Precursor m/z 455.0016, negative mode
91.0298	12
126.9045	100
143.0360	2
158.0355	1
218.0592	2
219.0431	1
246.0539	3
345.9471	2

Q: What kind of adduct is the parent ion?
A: [M-H]-
Q: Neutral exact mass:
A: 456.0095
Q: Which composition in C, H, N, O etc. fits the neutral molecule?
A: C16H14FIN4O3
Q: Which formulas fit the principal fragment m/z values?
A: 126.9045 I-
Q: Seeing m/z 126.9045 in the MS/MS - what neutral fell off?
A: C16H13FN4O3
Q: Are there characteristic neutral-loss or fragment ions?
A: 126.9045 = iodide
Q: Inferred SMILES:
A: O=C(NOCCO)c1ccc2cncn2c1Nc1ccc(I)cc1F
Q: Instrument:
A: Orbitrap ID-X
Q: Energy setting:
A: NCE 60
